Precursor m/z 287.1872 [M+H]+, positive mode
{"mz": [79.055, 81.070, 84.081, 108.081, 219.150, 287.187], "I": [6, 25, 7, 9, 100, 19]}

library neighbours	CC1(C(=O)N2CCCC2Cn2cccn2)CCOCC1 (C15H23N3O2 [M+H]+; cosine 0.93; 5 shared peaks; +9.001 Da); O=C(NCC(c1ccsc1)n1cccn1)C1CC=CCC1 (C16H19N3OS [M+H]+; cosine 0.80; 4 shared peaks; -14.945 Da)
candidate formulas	C16H22N4O (+2.0 ppm), C14H27N2O2P (-3.8 ppm), C10H24F2N4O3 (-6.0 ppm), C9H19FN10 (+7.4 ppm); 11 CHNOPSFCl formulas within 10 ppm
formula	C16H22N4O
smiles	N#CC1(C(=O)N2CCCC2Cn2cccn2)CCCCC1
instrument	Bruker timsTOF Pro 2
collision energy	stepped 20/40/60 eV
ccs	170.4
